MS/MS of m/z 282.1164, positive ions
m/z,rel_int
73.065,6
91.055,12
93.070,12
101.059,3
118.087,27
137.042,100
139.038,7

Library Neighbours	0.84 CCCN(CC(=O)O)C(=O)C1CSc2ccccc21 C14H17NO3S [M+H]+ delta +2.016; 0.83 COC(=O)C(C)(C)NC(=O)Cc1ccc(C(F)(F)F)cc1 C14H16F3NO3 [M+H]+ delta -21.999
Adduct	[M+H]+
Candidate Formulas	C7H19N7OS2 (-0.5 ppm), C14H17ClFN3 (-1.4 ppm), C14H19NO3S (+2.0 ppm), C12H21F2NS2 (+2.8 ppm), C13H22Cl2FN (-7.9 ppm); 19 CHNOPSFCl formulas within 10 ppm
Formula	C14H19NO3S
Smiles	COC(=O)C(C)(C)NC(=O)CSc1ccc(C)cc1
Name	methyl 2-methyl-2-{2-[(4-methylphenyl)sulfanyl]acetamido}propanoate
Instrument	Bruker timsTOF Pro 2
Collision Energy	40 eV
Ccs	162.0
